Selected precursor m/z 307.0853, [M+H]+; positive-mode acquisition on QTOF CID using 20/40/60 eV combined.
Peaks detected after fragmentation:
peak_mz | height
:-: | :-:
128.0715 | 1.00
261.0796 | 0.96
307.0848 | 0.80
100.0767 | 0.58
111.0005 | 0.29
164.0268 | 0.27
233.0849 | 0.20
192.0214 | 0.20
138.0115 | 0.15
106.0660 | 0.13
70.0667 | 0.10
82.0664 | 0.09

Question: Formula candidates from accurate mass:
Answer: C12H18O7S (+2.3 ppm), C15H15ClN2O3 (+3.0 ppm), C14H15N2O4P (+3.5 ppm), C13H11F5N2O (-3.7 ppm), C12H15FO8 (+9.6 ppm); 66 CHNOPSFCl formulas within 10 ppm
Question: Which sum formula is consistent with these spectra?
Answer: C15H15ClN2O3
Question: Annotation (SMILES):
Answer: O=C(O)C1CCCN1Cc1cc(-c2ccc(Cl)cc2)no1
Question: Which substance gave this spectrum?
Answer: 1-{[3-(4-chlorophenyl)-1,2-oxazol-5-yl]methyl}pyrrolidine-2-carboxylic acid
